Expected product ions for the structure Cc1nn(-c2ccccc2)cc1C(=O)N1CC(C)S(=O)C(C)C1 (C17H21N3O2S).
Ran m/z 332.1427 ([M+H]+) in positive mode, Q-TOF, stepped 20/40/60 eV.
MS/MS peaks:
77.0394 24 C6H5+
116.0506 58
130.0672 33 C6H12NS+
142.0557 24
144.0456 58
157.0775 21 C10H9N2+
158.0845 34 C10H10N2+
159.0926 36 C10H11N2+
185.0722 999 C11H9N2O+
203.0824 33
242.1296 33 C14H16N3O+
332.1430 392 C17H22N3O2S+
